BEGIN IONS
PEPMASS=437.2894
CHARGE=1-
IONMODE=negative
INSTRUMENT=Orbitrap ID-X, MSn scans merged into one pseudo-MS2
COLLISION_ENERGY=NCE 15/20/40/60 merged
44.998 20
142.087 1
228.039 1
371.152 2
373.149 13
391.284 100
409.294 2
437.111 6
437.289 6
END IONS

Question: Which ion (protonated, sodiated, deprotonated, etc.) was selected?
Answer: [M+HCOO]-
Question: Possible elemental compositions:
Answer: C18H41N4O3P (-1.1 ppm), C19H41ClN4O2 (-1.5 ppm), C22H39F3O2 (+2.5 ppm), C24H40O4 (-3.7 ppm), C20H44N2OS2 (+4.3 ppm); 9 CHNOPSFCl formulas within 5 ppm
Question: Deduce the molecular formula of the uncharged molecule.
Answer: C24H40O4
Question: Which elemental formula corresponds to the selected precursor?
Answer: C25H41O6-
Question: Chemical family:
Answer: Bile acids, alcohols and derivatives
Question: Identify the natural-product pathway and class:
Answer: Terpenoids > Steroids > Cholane steroids
Question: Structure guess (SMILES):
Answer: CC(CCC(=O)O)C1CCC2C3C(O)CC4CC(O)CCC4(C)C3CCC12C
